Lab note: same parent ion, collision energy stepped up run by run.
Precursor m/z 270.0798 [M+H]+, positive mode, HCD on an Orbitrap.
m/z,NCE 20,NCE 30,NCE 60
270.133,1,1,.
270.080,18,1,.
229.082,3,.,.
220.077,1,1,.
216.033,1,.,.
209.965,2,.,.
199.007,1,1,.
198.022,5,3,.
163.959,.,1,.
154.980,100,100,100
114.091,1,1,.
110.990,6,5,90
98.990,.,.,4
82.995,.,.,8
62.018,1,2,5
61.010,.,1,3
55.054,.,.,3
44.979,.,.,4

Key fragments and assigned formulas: 154.980 C6H3O3S+; 110.990 C5H3OS+. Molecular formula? C12H15NO4S. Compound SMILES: O=C(c1ccc(C(=O)O)s1)N1CCOCC1CC.
